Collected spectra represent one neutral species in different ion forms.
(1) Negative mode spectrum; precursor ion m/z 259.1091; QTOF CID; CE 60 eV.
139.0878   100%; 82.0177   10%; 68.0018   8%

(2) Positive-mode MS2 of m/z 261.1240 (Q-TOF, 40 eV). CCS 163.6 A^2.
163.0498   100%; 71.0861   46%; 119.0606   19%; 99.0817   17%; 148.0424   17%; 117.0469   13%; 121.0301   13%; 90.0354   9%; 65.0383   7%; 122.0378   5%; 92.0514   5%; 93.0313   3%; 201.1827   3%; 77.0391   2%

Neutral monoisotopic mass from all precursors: 260.1164 from 259.1091 as [M-H]-; 260.1167 from 261.1240 as [M+H]+.
Provide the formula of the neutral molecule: C14H16N2O3
Peak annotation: from the [M+H]+ precursor, 122.0378 C7H6O2+, 121.0301 C7H5O2+, 119.0606 C7H7N2+, 117.0469 C7H5N2+, 71.0861 C5H11+
Structure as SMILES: CC(C)(C)Cc1nc(-c2cccc(C(=O)O)c2)no1
